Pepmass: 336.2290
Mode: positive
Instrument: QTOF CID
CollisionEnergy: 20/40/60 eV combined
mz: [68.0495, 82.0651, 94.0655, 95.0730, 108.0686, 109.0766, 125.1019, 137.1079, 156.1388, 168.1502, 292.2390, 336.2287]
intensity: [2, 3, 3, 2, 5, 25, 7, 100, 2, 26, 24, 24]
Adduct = [M+H]+
Formula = C18H29N3O3
Smiles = c1(C)nn(CC)c(C)c1CN(C)C(=O)C1(C(=O)O)C(C)(C)C1(C)C
